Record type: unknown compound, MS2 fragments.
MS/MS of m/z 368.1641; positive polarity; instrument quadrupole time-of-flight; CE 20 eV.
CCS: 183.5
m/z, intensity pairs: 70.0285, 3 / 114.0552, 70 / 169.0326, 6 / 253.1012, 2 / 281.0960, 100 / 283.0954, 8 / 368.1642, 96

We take [M+H]+, so the intact neutral weighs 368.1641 - 1.0073 = 367.1568 Da.
formula_candidates=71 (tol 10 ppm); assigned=C17H25N3O4S; error=+0.7 ppm; rdbe=7
Breaking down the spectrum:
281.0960 C13H17N2O3S+, loss of morpholine (C4H9NO)
169.0326 C8H9O2S+, loss of C9H17N3O2
114.0552 C5H8NO2+, loss of C12H18N2O2S
70.0285 C3H4NO+, loss of C14H22N2O3S
Annotation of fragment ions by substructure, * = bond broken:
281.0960 *C(=O)N1CCN(S(=O)(=O)c2ccc(C)cc2C)CC1
169.0326 *S(=O)(=O)c1ccc(C)cc1C
114.0552 *C(=O)N1CCOCC1
Identified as 4-[4-(2,4-dimethylbenzenesulfonyl)piperazine-1-carbonyl]morpholine (C17H25N3O4S); SMILES: C1CN(C(=O)N2CCN(S(=O)(=O)c3ccc(C)cc3C)CC2)CCO1
